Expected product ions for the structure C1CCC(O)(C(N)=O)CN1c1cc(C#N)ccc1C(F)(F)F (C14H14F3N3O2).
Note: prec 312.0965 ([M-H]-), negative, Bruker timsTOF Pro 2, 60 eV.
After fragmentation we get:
1) 68.996[54]
2) 112.020[68]
3) 130.010[396]
4) 139.031[402]
5) 141.044[85]
6) 150.016[689]
7) 159.037[999]
8) 165.044[76]
9) 170.022[695]
10) 172.045[35]
11) 185.034[83]
12) 189.045[374]
13) 191.061[45]
14) 209.033[72]
15) 209.049[60]
16) 209.052[54]
